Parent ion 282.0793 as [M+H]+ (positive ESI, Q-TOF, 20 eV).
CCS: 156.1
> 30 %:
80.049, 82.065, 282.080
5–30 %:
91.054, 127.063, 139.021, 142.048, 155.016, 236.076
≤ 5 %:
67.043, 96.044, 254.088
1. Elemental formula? C13H15NO4S
2. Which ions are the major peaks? 236.076 C12H14NO2S+; 155.016 C7H7O2S+; 139.021 C7H7OS+; 127.063 C6H9NO2+; 91.054 C7H7+; 82.065 C5H8N+; 80.049 C5H6N+
3. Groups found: carboxylic acid; sulfonamide; benzene ring; alkyne
4. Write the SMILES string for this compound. C#CCCC(NS(=O)(=O)c1ccc(C)cc1)C(=O)O
